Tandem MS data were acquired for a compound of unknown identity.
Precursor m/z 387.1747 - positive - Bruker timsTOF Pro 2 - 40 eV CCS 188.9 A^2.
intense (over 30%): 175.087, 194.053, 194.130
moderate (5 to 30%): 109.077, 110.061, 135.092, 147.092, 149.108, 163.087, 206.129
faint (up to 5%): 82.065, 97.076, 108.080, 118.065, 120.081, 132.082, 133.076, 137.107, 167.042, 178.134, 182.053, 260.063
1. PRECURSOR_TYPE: [M+H]+
2. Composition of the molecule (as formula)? C19H20F2N6O
3. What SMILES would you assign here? Cc1c(C2C(CNc3ncnc4cc(F)c(F)cc34)CC(=O)N2C)cnn1C
